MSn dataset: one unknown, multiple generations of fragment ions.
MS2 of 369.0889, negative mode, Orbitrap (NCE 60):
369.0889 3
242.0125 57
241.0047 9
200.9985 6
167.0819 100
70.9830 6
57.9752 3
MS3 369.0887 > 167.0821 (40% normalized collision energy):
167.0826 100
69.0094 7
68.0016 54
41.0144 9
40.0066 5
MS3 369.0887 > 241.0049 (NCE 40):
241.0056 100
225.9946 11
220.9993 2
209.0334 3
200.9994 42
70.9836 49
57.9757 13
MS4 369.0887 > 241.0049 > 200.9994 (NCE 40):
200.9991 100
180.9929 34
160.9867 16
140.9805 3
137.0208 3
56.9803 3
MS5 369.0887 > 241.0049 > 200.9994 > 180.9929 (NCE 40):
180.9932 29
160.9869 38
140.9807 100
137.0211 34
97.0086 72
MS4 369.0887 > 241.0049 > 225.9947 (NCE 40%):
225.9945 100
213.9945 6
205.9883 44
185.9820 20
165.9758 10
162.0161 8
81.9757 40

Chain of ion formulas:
C17H16F3N2O2S- -(C7H12O2)-> C10H4F3N2S- -(CN2)-> C9H4F3S- -(FH)-> C9H3F2S-
C17H16F3N2O2S- -(C7H12O2)-> C10H4F3N2S- -(HN)-> C10H3F3NS-
- Precursor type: [M-H]-
- Provide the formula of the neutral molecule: C17H17F3N2O2S
- Can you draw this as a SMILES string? CC1(C(=O)Nc2nc(-c3cccc(C(F)(F)F)c3)cs2)CCOCC1
